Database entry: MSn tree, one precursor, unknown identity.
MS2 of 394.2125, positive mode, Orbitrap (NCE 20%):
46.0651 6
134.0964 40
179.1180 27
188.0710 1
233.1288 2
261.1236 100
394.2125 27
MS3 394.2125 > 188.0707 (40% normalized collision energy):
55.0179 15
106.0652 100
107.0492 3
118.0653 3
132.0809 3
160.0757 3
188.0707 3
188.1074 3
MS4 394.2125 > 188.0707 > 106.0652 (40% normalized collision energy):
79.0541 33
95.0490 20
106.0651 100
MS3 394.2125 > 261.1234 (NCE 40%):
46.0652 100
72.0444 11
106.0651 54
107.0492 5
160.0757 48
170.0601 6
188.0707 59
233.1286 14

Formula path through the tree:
C23H28N3O3+ -(C12H18N2O)-> C11H10NO2+ -(C4H2O2)-> C7H8N+
C23H28N3O3+ -(C9H11N)-> C14H17N2O3+
{"adduct": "[M+H]+", "formula": "C23H27N3O3", "smiles": "CCc1ccccc1N1CC(C(=O)Nc2ccc(CC(=O)N(C)C)cc2)CC1=O"}
